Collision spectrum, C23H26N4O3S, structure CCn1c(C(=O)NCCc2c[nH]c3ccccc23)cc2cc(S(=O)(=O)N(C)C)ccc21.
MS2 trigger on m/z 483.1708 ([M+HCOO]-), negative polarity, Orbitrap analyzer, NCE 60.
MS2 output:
223.0539 100 C10H11N2O2S-
179.0041 12
131.0371 2
115.0425 4 C8H5N-
44.9977 6
41.9981 27 CNO-
